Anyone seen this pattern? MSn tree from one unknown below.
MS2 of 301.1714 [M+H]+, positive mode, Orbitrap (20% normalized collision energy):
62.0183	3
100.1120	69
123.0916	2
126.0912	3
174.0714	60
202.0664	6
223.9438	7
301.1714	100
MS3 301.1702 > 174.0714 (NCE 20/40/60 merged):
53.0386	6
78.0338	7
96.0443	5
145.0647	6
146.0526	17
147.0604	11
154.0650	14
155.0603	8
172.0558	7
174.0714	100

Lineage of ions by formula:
C18H22FN2O+ -(C7H13NO)-> C11H9FN+
formula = C18H21FN2O
smiles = CC1CCCN(C(=O)Cc2cccn2-c2ccc(F)cc2)C1
name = 2-[1-(4-FLUOROPHENYL)-1H-PYRROL-2-YL]-1-(3-METHYLPIPERIDIN-1-YL)ETHAN-1-ONE
